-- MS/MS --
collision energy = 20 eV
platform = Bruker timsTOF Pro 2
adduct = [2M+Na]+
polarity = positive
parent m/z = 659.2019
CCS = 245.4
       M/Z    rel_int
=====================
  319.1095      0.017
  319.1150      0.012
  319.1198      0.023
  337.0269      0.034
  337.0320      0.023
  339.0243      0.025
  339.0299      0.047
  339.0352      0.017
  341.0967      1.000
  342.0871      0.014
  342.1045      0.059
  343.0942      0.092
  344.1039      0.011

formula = C13H22N2O3S2
fragments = 341.0967 C13H22N2NaO3S2+
